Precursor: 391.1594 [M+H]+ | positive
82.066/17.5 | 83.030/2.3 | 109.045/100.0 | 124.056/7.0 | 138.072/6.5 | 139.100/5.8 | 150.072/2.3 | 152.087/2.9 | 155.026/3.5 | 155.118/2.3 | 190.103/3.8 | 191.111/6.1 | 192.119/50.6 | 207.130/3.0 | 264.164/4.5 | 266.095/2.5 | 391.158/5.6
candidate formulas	C15H28F2O7S (-0.7 ppm), C21H24ClFN2O2 (+2.8 ppm), C18H22N4O6 (-4.6 ppm), C17H30Cl2F2O3 (-4.8 ppm), C16H27N2O7P (-8.9 ppm); 121 CHNOPSFCl formulas within 10 ppm
formula	C21H24ClFN2O2
fragments	192.119 C12H15FN+, 191.111 C12H14FN+, 190.103 C12H13FN+, 139.100 C8H13NO+, 138.072 C8H9FN+, 124.056 C7H7FN+, 109.045 C7H6F+, 82.066 C5H8N+
diagnostic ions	109.045 = fluorobenzyl
smiles	CC(Oc1ccccc1Cl)C(=O)NC1CCN(Cc2ccccc2F)CC1
instrument	Bruker timsTOF Pro 2
collision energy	40 eV
ccs	190.3
